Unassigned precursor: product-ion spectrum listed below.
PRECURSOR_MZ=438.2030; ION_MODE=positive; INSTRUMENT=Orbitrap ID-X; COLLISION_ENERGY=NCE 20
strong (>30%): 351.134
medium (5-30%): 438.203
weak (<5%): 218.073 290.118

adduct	[M+H]+
formula	C24H27N3O5
smiles	CC(O)C(NC(=O)c1ccc(C#Cc2ccc(CN3CCOCC3)cc2)cc1)C(=O)NO
